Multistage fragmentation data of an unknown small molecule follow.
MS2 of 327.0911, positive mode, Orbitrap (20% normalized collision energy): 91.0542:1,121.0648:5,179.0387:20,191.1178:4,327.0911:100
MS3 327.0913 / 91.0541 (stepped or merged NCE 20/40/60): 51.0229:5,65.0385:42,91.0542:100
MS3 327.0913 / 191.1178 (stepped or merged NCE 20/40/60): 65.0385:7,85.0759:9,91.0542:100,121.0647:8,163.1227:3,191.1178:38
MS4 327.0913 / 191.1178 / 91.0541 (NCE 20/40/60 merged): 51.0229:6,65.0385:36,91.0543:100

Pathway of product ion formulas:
C16H15N4O2S+, minus C9H8N4O2S gives C7H7+
What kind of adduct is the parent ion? [M+H]+
Molecular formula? C16H14N4O2S
Enter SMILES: c1ncccc1-c1nnc(NC(=O)Cc2ccc(OC)cc2)s1
Record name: EiM08-38386
